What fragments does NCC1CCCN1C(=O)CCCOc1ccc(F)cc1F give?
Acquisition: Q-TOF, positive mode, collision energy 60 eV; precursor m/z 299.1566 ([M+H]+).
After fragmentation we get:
peak_mz:
68.0501 80.0497 82.0655 83.0732 84.0811 95.0296 95.0729 96.0813 97.0526 97.0886 101.0197 109.0453 113.0201 115.0357 124.0762 125.0838 127.0365 129.0150 141.0249 143.0308
I(rel):
27 4 100 46 72 13 3 23 5 44 20 4 17 10 14 52 2 18 4 15
